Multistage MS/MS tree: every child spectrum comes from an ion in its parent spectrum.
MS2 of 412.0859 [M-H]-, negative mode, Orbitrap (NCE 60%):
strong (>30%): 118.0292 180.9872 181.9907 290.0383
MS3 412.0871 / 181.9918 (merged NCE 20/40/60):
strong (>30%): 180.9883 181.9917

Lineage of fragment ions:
C21H18NO6S-, minus C14H14O3 gives C7H4NO3S-
1. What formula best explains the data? C21H19NO6S
2. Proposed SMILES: COc1ccccc1Oc1ccc(S(=O)(=O)Nc2ccc3c(c2)OCCO3)cc1
